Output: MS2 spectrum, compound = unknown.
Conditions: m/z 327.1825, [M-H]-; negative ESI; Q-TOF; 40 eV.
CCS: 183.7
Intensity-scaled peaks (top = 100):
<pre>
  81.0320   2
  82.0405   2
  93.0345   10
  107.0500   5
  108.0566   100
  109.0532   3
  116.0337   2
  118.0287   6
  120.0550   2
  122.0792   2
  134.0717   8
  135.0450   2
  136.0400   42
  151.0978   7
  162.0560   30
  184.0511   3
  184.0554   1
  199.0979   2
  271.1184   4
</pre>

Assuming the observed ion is [M-H]-, M is 327.1825 + 1.0073 = 328.1898 Da.
Mass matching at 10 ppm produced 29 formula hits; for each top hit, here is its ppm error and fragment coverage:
C18H24N4O2 -0.5 ppm, 99%
C13H25ClN8 +2.2 ppm, 96%
C11H21FN10O +4.2 ppm, 98%
Coverage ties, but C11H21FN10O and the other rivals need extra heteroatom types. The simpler C18H24N4O2 is right (-0.5 ppm; RDBE 9).
Peak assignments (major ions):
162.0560 C9H8NO2-, loss of C9H15N3
151.0978 C7H11N4-, loss of C11H12O2
136.0400 C7H6NO2-, loss of C11H17N3
134.0717 C7H8N3-, loss of C11H15NO2
118.0287 C7H4NO-, loss of C11H19N3O
108.0566 C5H6N3-, loss of C13H17NO2
93.0345 C6H5O-, loss of C12H18N4O
Parts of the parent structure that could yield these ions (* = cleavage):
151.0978 *N1CCN(c2ncc[nH]2)CC1
134.0717 *CCN(CC*)c1ncc[nH]1
93.0345 *Oc1ccccc1*
Record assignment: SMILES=CCC(C)Oc1ccccc1C(=O)N1CCN(c2ncc[nH]2)CC1; formula=C18H24N4O2
